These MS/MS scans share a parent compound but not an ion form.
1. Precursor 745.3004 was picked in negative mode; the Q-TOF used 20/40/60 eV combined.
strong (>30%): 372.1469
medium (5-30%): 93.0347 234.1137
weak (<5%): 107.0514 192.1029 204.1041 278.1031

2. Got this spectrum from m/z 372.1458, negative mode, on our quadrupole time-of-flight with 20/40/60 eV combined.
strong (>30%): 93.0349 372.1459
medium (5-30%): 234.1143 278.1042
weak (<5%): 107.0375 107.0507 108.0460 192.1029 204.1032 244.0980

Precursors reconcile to 373.1538 from 745.3004 as [2M-H]-; 373.1531 from 372.1458 as [M-H]-.
Composition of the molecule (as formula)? C20H23NO6. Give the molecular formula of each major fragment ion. from the [M-H]- precursor, 278.1042 C14H16NO5-; 234.1143 C13H16NO3-; 192.1029 C11H14NO2-; 93.0349 C6H5O-. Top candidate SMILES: Cc1oc(C(=O)N(CC(=O)O)C2CCOCC2)cc1COc1ccccc1. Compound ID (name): 2-{1-[5-methyl-4-(phenoxymethyl)furan-2-yl]-N-(oxan-4-yl)formamido}acetic acid.
